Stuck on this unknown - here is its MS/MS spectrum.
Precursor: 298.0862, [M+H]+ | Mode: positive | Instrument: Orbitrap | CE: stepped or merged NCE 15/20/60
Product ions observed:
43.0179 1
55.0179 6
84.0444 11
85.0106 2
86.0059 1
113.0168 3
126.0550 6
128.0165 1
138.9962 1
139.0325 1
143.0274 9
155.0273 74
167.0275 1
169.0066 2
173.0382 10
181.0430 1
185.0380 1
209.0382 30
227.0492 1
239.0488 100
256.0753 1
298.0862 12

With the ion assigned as [M+H]+, the free molecule has mass 298.0862 - 1.0073 = 297.0789.
We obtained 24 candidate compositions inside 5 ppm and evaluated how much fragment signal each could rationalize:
C12H15N3O4S +2.0 ppm, 100%
C11H17ClFNO5 +3.3 ppm, 98%
C10H17FNO6P +3.9 ppm, 88%
C7H16ClN7O2S +4.9 ppm, 98%
Annotation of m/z 86.0059 as C3H4NS+ requires C12H15N3O4S; C11H17ClFNO5 cannot supply it.
C12H15N3O4S is favoured by the fragmentation data (+2.0 ppm; RDBE 7).
Breaking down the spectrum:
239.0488 C10H11N2O3S+, loss of C2H5NO
209.0382 C9H9N2O2S+, loss of C3H7NO2
173.0382 C6H9N2O2S+, loss of C6H7NO2
155.0273 C6H7N2OS+, loss of C6H9NO3
143.0274 C5H7N2OS+, loss of C7H9NO3
126.0550 C6H8NO2+, loss of C6H8N2O2S
113.0168 C4H5N2S+, loss of C8H11NO4
84.0444 C4H6NO+, loss of C8H10N2O3S
55.0179 C3H3O+, loss of C9H13N3O3S
Explained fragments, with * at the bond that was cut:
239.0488 *CC(C*)C(=O)Nc1ncc(C2(O)COC2)s1
173.0382 *Nc1ncc(C2(O)COC2)s1
155.0273 *Nc1ncc(C2(*)COC2)s1
126.0550 *C(=O)C1CN(C(C)=O)C1
It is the C12H15N3O4S compound drawn as CC(=O)N1CC(C(=O)Nc2ncc(C3(O)COC3)s2)C1.
